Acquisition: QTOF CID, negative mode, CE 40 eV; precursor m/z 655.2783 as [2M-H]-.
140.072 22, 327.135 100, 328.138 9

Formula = C18H20N2O4
Fragments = 327.135 C18H19N2O4-, 140.072 C7H10NO2-
Groups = carboxylic acid; amide; lactam; benzene ring; pyrrolidine
Smiles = O=C(O)C1CC2CCC1N2C(=O)CN1C(=O)CCc2ccccc21
